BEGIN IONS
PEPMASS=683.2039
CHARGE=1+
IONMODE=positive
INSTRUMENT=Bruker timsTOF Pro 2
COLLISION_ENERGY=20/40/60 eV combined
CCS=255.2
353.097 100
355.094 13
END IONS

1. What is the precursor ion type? [2M+Na]+
2. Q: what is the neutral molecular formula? C14H22N2O3S2
